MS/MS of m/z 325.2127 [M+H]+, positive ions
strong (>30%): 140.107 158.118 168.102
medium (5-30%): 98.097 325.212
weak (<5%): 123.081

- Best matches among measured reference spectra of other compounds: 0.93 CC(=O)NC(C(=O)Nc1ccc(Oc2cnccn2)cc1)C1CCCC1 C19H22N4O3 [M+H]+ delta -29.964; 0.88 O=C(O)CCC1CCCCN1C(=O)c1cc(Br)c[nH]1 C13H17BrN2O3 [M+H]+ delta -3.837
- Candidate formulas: C17H28N2O4 (+1.6 ppm), C15H33FN2S2 (-4.6 ppm), C17H29ClN4 (-8.2 ppm), C14H32N2O4S (-8.8 ppm); 23 CHNOPSFCl formulas within 10 ppm
- So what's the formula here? C17H28N2O4
- Give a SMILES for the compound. CC(=O)NC1(C(=O)NC2CC(O)C23CCOCC3)CCCCC1
- MS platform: Bruker timsTOF Pro 2
- Energy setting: 20 eV
- Collision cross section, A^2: 176.9
